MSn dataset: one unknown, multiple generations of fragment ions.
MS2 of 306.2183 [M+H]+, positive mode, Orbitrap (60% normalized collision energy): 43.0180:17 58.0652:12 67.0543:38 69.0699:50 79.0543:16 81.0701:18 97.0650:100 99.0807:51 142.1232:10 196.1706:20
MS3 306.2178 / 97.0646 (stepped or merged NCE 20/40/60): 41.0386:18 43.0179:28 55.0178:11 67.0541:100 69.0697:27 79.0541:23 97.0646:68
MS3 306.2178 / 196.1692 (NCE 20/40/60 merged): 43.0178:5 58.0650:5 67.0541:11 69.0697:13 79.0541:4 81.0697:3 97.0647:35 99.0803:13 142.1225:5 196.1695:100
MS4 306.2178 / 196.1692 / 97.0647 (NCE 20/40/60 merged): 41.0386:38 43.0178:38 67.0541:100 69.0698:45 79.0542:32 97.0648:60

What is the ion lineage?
C17H28N3O2+, minus C11H19N3O gives C6H9O+
C17H28N3O2+, minus C5H6N2O gives C12H22NO+, minus C6H13N gives C6H9O+
Formula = C17H27N3O2
Smiles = Cc1cnc(OCC2CCCN(CC3CCOCC3)C2)nc1
